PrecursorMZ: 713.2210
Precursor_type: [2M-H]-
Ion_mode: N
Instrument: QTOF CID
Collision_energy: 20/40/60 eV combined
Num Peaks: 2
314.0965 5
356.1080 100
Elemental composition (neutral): C18H19N3O3S.
